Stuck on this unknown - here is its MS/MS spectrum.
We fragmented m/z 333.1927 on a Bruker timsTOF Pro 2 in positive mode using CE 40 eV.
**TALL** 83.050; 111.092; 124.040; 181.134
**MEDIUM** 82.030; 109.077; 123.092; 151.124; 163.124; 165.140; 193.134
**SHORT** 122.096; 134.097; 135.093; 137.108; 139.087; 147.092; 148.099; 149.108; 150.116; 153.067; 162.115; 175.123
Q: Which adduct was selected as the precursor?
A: [M+H]+
Q: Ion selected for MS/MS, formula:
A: C17H25N4O3+
Q: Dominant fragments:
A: 193.134 C11H17N2O+, 181.134 C10H17N2O+, 165.140 C10H17N2+, 151.124 C9H15N2+, 124.040 C6H6NO2+, 111.092 C6H11N2+, 83.050 C5H7O+, 82.030 C4H4NO+
Q: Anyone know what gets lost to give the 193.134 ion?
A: C6H8N2O2
Q: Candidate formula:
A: C17H24N4O3
Q: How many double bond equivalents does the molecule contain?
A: 8
Q: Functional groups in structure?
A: amide; pyrazole
Q: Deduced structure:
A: Cc1noc(C)c1C(=O)NCC1CCOC1c1c(C)nn(C)c1C
